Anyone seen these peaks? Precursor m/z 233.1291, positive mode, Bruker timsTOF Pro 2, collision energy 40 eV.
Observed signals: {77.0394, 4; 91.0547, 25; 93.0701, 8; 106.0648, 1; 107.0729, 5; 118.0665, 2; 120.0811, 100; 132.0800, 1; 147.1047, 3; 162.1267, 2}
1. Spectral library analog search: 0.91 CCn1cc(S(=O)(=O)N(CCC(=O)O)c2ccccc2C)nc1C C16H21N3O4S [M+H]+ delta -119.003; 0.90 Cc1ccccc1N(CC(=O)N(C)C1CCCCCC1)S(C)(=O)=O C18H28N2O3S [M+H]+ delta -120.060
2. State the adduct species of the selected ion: [M+H-NH3]+
3. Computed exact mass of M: 249.1477
4. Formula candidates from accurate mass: C10H20FN3O3 (-2.0 ppm), C13H19N3O2 (+2.6 ppm), C11H24NO3P (-4.0 ppm), C12H24ClNO2 (-4.8 ppm), C8H20ClN7 (+6.0 ppm)
5. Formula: C13H19N3O2
6. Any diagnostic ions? 77.0394 = phenyl
7. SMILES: Cc1ccccc1N(CC(=O)NC(N)=O)C(C)C
